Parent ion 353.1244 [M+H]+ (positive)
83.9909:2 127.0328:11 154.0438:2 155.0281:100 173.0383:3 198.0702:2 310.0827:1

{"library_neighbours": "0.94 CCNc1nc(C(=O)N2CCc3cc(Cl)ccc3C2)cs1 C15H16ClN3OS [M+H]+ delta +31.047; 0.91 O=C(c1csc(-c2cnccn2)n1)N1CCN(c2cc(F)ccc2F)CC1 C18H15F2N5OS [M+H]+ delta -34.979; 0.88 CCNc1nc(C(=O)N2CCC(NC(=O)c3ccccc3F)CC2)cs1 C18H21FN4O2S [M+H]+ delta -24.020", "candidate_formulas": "C16H18F2N4OS (+0.5 ppm), C10H18ClFN8O3 (-0.9 ppm), C12H17N8O3P (+2.8 ppm), C20H23Cl2F (+3.0 ppm), C14H12N10O2 (+7.5 ppm); 91 CHNOPSFCl formulas within 10 ppm", "formula": "C16H18F2N4OS", "rdbe": "9", "groups": "amide; aniline nitrogen; benzene ring; piperazine; thiazole; aryl fluoride", "smiles": "CCNc1nc(C(=O)N2CCN(c3cc(F)ccc3F)CC2)cs1", "instrument": "Bruker timsTOF Pro 2", "collision_energy": "40 eV", "ccs": "186.6"}
